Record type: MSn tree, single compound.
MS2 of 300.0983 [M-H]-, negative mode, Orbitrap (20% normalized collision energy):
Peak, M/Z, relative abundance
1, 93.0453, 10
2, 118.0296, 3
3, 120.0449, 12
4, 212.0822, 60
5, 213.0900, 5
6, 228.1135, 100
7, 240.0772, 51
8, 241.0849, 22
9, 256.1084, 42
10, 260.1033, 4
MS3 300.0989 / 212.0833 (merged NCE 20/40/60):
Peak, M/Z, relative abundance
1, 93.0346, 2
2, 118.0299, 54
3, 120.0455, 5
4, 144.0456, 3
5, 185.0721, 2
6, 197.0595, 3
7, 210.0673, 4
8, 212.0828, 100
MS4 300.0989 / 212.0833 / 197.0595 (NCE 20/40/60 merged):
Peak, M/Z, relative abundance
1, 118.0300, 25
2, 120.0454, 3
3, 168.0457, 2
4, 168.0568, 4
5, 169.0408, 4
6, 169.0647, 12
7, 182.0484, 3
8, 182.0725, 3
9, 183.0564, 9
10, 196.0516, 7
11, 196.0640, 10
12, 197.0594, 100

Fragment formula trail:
C15H14N3O4-, minus C3H4O3 gives C12H10N3O-, minus CH3 gives C11H7N3O-
1. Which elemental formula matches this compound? C15H15N3O4
2. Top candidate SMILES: COc1ccc(C(NC(=O)c2cc(C)ncn2)C(=O)O)cc1
